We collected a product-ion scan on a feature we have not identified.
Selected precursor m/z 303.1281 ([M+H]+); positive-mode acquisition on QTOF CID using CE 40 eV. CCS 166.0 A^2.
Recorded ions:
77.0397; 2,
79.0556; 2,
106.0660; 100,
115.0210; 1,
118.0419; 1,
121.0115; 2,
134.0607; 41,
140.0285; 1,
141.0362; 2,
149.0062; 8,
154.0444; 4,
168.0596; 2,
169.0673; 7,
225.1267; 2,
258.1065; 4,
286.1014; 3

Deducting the [M+H]+ adduct from the precursor gives 303.1281 - 1.0073 = 302.1208 Da.
40 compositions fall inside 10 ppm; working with C15H18N4OS (+2.3 ppm; RDBE 9).
Fragments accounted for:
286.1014 C15H16N3OS+, loss of ammonia (H3N)
258.1065 C14H16N3S+, loss of formamide (or NH3 + CO) (CH3NO)
154.0444 C6H8N3S+, loss of C9H11NO
149.0062 C8H5OS+, loss of C7H14N4
134.0607 C8H8NO+, loss of C7H11N3S
106.0660 C7H8N+, loss of C8H11N3OS
Fragment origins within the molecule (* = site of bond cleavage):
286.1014 *C(=O)c1ccc(CSc2nnc3n2CCCCC3)cc1
258.1065 *c1ccc(CSc2nnc3n2CCCCC3)cc1
149.0062 *SCc1ccc(C(*)=O)cc1
134.0607 *Cc1ccc(C(N)=O)cc1
Note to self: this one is NC(=O)c1ccc(CSc2nnc3n2CCCCC3)cc1, C15H18N4OS.
